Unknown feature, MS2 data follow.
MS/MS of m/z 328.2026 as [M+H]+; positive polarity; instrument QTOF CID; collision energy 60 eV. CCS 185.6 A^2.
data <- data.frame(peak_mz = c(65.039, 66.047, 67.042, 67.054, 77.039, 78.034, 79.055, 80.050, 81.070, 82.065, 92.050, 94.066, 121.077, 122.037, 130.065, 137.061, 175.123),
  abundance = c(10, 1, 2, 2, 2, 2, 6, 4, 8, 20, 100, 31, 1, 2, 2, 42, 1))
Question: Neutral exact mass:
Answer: 327.1947
Question: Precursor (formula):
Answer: C19H26N3O2+
Question: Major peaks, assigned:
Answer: 137.061 C8H9O2+; 94.066 C6H8N+; 92.050 C6H6N+; 82.065 C5H8N+; 81.070 C6H9+; 80.050 C5H6N+; 79.055 C6H7+; 65.039 C5H5+
Question: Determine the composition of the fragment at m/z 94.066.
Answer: C6H8N+
Question: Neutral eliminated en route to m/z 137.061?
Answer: C11H17N3
Question: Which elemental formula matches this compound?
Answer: C19H25N3O2
Question: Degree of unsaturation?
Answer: 9
Question: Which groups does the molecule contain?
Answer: amide, tertiary amine, pyridine, piperidine, furan
Question: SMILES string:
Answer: CCc1oc(C(=O)NC2CCN(Cc3cccnc3)CC2)cc1C
